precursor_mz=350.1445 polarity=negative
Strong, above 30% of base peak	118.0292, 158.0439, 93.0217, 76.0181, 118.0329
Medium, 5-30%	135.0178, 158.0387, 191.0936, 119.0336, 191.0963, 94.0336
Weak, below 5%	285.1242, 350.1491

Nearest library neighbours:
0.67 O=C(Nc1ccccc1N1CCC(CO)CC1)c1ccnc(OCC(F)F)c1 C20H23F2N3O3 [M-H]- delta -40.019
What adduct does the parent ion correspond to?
[M-H]-
Write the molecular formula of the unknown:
C16H19F2N5O2
Formula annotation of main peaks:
285.1242 C14H15N5O2-; 191.0936 C9H11N4O-; 158.0439 C7H6F2NO-; 118.0292 C7H4NO-; 76.0181 C5H2N-
Which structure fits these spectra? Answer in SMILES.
Cc1cc(CNC(=O)c2ccc(OCC(F)F)nc2)nc(N(C)C)n1
What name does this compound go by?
6-(2,2-difluoroethoxy)-N-{[2-(dimethylamino)-6-methylpyrimidin-4-yl]methyl}pyridine-3-carboxamide
Which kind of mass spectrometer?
Bruker timsTOF Pro 2
Which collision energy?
40 eV
CCS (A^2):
193.9
